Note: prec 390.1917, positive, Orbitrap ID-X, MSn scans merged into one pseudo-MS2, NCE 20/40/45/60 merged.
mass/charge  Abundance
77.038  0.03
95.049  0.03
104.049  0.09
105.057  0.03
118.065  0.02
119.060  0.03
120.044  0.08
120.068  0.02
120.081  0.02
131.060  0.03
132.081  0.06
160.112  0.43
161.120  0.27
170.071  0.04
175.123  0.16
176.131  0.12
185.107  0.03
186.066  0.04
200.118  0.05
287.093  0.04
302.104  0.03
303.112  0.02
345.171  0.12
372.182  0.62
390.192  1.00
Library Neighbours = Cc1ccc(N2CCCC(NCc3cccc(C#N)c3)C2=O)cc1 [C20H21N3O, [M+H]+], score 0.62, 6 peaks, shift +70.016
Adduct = [M+H]+
Candidate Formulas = C12H29FN5O6P (+1.2 ppm), C22H23N5O2 (-1.9 ppm), C17H31F4NS2 (+2.6 ppm), C13H31N3O8S (+3.2 ppm), C16H27F4NO5 (+4.9 ppm); 41 CHNOPSFCl formulas within 5 ppm
Formula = C22H23N5O2
Smiles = O=C(O)c1ccccc1Nc1ccnc(Nc2ccc(N3CCCCC3)cc2)n1
